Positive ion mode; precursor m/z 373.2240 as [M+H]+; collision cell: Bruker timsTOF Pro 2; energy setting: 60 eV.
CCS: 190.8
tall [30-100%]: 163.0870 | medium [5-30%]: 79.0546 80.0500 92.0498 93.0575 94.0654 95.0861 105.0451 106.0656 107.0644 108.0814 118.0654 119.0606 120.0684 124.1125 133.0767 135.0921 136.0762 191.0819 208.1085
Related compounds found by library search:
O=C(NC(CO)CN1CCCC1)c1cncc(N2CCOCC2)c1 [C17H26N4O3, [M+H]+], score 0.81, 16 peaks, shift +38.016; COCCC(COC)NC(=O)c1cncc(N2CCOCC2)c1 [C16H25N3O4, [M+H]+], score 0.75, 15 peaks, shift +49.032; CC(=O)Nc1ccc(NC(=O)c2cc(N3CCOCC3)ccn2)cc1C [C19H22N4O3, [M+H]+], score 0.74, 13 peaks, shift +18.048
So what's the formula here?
C20H28N4O3
Substructure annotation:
amide, pyridine, morpholine, pyrrolidine
2D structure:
CC(=O)N1CC2CCCC(NC(=O)c3cncc(N4CCOCC4)c3)C2C1
